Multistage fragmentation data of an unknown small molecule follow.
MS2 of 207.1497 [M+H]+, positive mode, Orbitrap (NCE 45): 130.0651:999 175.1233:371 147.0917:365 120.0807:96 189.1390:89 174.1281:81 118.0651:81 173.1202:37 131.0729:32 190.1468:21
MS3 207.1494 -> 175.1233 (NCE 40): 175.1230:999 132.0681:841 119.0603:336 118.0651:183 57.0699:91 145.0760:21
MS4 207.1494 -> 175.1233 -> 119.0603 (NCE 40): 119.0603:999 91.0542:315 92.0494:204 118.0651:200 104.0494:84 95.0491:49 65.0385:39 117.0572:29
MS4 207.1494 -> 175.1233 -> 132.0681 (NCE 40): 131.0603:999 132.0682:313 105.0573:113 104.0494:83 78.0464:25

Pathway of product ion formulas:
C12H19N2O+ -(CH4O)-> C11H15N2+ -(C4H8)-> C7H7N2+
C12H19N2O+ -(CH4O)-> C11H15N2+ -(C3H7)-> C8H8N2+
Formula	C12H18N2O
Class	Benzene and substituted derivatives / Toluenes
Smiles	CCCCc1ccc(N=CNO)c(C)c1
